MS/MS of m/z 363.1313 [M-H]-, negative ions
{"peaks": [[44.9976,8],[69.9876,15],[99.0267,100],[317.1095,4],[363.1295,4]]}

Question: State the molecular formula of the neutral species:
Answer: C17H24N4OS2
Question: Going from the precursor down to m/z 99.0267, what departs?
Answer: C12H16N4OS
Question: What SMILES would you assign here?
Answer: N1(CCNC(=O)c2snnc2CCC)CCC(c2cccs2)CC1
Question: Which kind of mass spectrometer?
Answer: Orbitrap ID-X
Question: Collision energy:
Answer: stepped or merged NCE 15/20/60
